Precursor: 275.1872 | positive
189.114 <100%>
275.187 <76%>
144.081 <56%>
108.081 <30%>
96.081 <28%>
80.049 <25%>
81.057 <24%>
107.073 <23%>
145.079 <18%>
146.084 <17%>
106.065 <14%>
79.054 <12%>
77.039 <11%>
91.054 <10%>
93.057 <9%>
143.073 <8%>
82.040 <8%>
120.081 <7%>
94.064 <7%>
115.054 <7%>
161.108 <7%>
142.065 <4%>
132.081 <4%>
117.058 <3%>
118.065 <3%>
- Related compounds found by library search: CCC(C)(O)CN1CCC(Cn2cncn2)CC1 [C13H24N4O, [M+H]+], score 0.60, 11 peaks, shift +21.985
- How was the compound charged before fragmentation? [M+H]+
- Best-fit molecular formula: C15H22N4O
- Assign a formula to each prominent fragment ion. 189.114 C10H13N4+; 96.081 C6H10N+; 91.054 C7H7+; 82.040 C3H4N3+; 81.057 C5H7N+; 80.049 C5H6N+; 79.054 C6H7+; 77.039 C6H5+
- Hydrogen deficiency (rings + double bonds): 7
- Inferred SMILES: CCC(NCc1cn(-c2ccccc2C)nn1)C(C)O
- Compound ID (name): 3-({[1-(2-methylphenyl)-1H-1,2,3-triazol-4-yl]methyl}amino)pentan-2-ol
- Which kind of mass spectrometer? Bruker timsTOF Pro 2
- CE: stepped 20/40/60 eV
- Collision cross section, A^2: 167.8
